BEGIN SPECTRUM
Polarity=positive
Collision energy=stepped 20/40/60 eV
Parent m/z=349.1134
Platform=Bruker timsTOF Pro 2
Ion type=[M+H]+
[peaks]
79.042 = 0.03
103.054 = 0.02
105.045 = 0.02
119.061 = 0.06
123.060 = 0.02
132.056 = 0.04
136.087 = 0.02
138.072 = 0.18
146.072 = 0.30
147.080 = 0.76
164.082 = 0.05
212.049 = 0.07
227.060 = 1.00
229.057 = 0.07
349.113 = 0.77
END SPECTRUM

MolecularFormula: C16H17FN4O2S
Give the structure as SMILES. Cc1nn(C)c2ncc(S(=O)(=O)NC(C)c3cccc(F)c3)cc12
